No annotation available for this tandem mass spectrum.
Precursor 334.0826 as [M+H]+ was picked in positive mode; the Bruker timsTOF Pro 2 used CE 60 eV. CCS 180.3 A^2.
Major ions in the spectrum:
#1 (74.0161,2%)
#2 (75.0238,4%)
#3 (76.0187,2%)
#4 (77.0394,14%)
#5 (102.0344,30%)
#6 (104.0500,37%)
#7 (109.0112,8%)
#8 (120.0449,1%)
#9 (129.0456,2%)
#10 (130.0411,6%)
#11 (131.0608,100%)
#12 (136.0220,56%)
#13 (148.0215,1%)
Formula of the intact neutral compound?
C16H13F2N3OS
Title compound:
2-[(3-cyanophenyl)amino]-N-{2-[(difluoromethyl)sulfanyl]phenyl}acetamide
Elucidated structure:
N#Cc1cccc(NCC(=O)Nc2ccccc2SC(F)F)c1
